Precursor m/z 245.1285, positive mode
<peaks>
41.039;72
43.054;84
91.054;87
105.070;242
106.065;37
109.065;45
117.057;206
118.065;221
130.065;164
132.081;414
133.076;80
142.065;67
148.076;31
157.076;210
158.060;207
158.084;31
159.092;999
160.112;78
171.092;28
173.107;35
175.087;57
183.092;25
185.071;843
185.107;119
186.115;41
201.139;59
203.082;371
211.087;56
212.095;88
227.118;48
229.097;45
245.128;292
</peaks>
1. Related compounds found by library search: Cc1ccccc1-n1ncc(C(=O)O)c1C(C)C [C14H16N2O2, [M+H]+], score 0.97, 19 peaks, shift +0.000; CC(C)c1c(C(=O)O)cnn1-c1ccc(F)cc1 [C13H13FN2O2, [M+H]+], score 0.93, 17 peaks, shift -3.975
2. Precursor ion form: [M+H]+
3. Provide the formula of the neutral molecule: C14H16N2O2
4. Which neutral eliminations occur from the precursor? C3H6 (propene) to 203.082
5. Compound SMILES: Cc1ccc(-n2ncc(C(=O)O)c2C(C)C)cc1
6. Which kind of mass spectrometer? Orbitrap ID-X
7. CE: 45% (normalized)
